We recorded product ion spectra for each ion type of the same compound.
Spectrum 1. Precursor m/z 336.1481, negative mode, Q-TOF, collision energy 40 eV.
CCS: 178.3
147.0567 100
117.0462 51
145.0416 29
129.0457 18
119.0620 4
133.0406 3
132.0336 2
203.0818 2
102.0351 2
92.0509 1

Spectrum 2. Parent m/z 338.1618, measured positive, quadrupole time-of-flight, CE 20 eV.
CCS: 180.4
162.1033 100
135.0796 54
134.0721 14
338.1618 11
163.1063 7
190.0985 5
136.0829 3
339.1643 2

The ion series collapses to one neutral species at 337.1554 from 336.1481 as [M-H]-; 337.1545 from 338.1618 as [M+H]+.
Question: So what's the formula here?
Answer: C18H19N5O2
Question: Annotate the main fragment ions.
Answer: from the [M-H]- precursor, 147.0567 C8H7N2O-; 145.0416 C8H5N2O-; 129.0457 C8H5N2-; 119.0620 C7H7N2-; 117.0462 C7H5N2-
Question: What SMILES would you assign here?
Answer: CC(C(=O)N1CC(=O)Nc2ccccc21)N1CCc2cncnc2C1
Question: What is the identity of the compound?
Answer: 4-(2-{5H,6H,7H,8H-pyrido[3,4-d]pyrimidin-7-yl}propanoyl)-1,2,3,4-tetrahydroquinoxalin-2-one
